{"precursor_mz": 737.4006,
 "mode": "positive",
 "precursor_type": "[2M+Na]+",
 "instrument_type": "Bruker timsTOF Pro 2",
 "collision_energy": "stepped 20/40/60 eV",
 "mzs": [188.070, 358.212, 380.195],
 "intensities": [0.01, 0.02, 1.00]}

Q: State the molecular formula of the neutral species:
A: C20H27N3O3
Q: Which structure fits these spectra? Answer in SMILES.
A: CC(=O)N1CCc2cc(C(=O)N3CCCC(NC(=O)C(C)C)C3)ccc21
